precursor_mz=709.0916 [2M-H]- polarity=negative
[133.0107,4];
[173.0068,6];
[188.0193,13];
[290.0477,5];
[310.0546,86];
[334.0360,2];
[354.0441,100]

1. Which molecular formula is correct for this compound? C13H13F4NO4S
2. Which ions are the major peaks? 188.0193 C7H7FNO2S-; 133.0107 C5H3F2O2-
3. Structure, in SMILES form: Cc1cc(F)cc(S(=O)(=O)N2CC(C(=O)O)C(C(F)(F)F)C2)c1
4. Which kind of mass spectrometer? Bruker timsTOF Pro 2
5. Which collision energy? 40 eV
6. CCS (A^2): 229.0
